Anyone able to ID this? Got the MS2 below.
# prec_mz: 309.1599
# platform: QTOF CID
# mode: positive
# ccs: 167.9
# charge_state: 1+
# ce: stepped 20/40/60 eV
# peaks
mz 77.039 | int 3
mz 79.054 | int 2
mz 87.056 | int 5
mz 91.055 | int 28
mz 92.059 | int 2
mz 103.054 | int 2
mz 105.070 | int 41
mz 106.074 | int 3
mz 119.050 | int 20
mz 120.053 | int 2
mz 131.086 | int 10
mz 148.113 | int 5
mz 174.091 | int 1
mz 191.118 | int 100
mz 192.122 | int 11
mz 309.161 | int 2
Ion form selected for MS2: [M+H]+. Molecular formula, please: C19H20N2O2. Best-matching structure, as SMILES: O=C(NC1COc2ccccc21)N1CCCc2ccccc2C1.
